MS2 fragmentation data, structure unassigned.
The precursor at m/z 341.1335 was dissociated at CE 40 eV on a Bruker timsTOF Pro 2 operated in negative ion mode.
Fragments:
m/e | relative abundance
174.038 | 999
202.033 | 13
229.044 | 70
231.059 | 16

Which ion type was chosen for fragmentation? [M-H]-. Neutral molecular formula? C19H22N2O2S. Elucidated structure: Cc1nc(-c2cccs2)ccc1C(=O)NCC(O)(C1CC1)C1CC1.
